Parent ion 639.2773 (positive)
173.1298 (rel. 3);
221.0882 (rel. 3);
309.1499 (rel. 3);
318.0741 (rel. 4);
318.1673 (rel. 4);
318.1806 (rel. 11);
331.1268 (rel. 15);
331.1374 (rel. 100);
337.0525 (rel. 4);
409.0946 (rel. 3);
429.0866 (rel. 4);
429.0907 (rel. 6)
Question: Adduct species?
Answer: [2M+Na]+
Question: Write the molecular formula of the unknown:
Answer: C15H18F2N4O
Question: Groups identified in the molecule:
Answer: urea; benzene ring; pyrazole
Question: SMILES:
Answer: CC(c1ccccc1)N(C)C(=O)Nc1cnn(CC(F)F)c1
Question: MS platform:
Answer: Bruker timsTOF Pro 2
Question: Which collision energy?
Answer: 20 eV
Question: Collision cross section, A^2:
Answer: 236.4
